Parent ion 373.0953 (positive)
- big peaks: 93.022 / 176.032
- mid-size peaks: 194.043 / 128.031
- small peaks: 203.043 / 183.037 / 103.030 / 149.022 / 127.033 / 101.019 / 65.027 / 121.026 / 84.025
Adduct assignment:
[M+H]+
What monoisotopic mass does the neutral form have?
372.0868
Deduce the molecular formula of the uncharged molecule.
C15H15F3N4O2S
rdbe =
9
In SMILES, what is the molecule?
O=C(c1cccc(OCC(F)(F)F)n1)N1CCN(c2nccs2)CC1
Which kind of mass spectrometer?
Bruker timsTOF Pro 2
Collision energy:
60 eV
CCS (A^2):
176.4
